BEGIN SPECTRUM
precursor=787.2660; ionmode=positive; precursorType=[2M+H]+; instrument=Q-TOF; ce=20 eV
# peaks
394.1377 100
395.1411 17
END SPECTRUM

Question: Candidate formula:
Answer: C19H18F3N3O3
Question: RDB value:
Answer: 11
